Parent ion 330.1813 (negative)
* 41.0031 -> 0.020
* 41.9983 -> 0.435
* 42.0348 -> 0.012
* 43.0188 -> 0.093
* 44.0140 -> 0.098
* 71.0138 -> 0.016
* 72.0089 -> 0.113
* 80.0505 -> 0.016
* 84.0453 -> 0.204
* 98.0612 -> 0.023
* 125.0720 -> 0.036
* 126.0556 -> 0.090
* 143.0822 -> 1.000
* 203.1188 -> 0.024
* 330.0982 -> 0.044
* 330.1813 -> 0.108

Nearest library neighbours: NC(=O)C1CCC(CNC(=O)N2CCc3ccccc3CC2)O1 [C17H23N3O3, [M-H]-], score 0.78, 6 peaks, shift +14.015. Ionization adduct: [M-H]-. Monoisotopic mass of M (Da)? 331.1896. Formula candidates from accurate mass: C14H29F3NO2P (-0.7 ppm), C13H25F4N3O2 (+0.9 ppm), C15H29ClF3NO (-1.2 ppm), C16H27F2N3S (-2.4 ppm), C18H25N3O3 (-3.1 ppm); 12 CHNOPSFCl formulas within 5 ppm. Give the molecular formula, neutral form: C18H25N3O3. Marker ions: 41.9983 = cyanate. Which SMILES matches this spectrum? Cc1ccc2c(c1)C(NC(=O)NCC1CCC(C(N)=O)O1)C(C)C2. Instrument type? Orbitrap ID-X, MSn scans merged into one pseudo-MS2. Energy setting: stepped or merged NCE 20/30/40/60.
